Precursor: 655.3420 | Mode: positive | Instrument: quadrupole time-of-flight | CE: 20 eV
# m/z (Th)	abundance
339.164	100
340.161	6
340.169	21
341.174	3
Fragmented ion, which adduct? [2M+Na]+. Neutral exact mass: 316.1760. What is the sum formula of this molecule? C14H20N8O.
